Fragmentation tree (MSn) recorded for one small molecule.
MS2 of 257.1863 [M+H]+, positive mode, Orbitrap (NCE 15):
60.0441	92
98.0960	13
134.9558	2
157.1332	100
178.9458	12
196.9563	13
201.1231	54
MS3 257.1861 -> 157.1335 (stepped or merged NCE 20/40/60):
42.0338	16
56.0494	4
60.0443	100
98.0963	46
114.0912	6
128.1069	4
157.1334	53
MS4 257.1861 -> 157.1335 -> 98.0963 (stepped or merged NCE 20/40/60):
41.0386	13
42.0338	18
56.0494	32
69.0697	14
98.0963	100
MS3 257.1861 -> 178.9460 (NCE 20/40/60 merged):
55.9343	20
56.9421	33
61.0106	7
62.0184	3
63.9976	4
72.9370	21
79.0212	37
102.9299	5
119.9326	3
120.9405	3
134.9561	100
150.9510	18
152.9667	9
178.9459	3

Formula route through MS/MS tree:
C13H25N2O3+ -(C5H8O2)-> C8H17N2O+ -(C2H5NO)-> C6H12N+
Which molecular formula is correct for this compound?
C13H24N2O3
SMILES:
CC(C)(C)OC(=O)N1CCC2(CC1)CC(N)CO2
